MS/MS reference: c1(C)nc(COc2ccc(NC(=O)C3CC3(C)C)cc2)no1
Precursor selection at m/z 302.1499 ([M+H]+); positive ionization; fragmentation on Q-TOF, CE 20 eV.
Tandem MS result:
260.1398/100
164.0826/98
206.0930/97
97.0650/62
302.1505/44
147.0557/20
123.0557/16
230.1300/15
204.0772/12
122.0609/10
165.0666/10
242.1299/6
162.0667/6
